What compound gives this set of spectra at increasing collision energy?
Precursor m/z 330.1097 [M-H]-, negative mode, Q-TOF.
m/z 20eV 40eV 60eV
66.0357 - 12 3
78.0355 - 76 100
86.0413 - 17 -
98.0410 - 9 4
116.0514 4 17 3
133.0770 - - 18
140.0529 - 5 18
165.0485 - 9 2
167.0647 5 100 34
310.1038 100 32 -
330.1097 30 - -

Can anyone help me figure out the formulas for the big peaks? 310.1038 C14H17FN3O2S-, 167.0647 C8H11N2S-, 116.0514 C5H7FNO-, 86.0413 C4H5FN-
Which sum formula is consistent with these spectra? C14H19F2N3O2S
Can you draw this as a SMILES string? CC1CCc2nc(NC(=O)N3CCOCC(F)(F)C3)sc2C1
